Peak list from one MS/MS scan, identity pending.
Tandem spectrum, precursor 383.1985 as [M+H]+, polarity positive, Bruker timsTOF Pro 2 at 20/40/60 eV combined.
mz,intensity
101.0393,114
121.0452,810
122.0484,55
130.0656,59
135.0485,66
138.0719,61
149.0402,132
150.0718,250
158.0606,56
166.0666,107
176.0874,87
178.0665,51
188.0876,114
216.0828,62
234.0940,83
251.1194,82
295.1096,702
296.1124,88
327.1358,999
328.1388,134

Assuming [M+H]+, what neutral mass results? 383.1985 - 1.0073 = 382.1912 Da.
Within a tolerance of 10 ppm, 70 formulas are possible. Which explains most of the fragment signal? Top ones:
C15H23F5N6 +2.1 ppm, 53%
C19H27FN2O5 +2.2 ppm, 90%
C15H26N8O2S +3.4 ppm, 60%
Final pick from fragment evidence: C19H27FN2O5, at +2.2 ppm, RDBE 7.
Top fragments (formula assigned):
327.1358 C15H20FN2O5+, loss of butene (C4H8)
295.1096 C14H16FN2O4+, loss of C5H12O
150.0718 C9H9FN+, loss of C10H19NO5
149.0402 C9H6FO+, loss of C10H22N2O4
121.0452 C8H6F+, loss of C11H22N2O5
Spectrum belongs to tert-butyl 3-{[2-(2-fluorophenyl)-2-methoxypropanamido]methyl}-3-hydroxyazetidine-1-carboxylate (C19H27FN2O5); structure given as COC(C)(C(=O)NCC1(O)CN(C(=O)OC(C)(C)C)C1)c1ccccc1F.
